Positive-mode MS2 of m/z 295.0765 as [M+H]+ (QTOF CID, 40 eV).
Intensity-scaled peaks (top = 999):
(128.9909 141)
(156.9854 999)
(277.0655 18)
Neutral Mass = 294.0684
Formula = C13H12ClFN4O
Fragments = 156.9854 C7H3ClFO+, 128.9909 C6H3ClF+
Smiles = Cc1nnc(NC(=O)c2ccc(F)cc2Cl)n1C1CC1
Name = 2-chloro-N-(4-cyclopropyl-5-methyl-4H-1,2,4-triazol-3-yl)-4-fluorobenzamide
